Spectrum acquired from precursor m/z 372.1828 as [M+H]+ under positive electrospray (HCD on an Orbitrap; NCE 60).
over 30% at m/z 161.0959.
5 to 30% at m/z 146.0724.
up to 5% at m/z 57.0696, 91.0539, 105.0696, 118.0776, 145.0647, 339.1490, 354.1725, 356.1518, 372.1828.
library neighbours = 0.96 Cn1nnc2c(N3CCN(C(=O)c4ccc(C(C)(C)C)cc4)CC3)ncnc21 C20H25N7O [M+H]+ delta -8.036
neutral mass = 371.1746
formula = C22H21N5O
neutral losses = H2O (water) to 354.1725
smiles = n1c(-c2cccc(NC(=O)c3ccc(C(C)(C)C)cc3)c2)ccc2nncn12
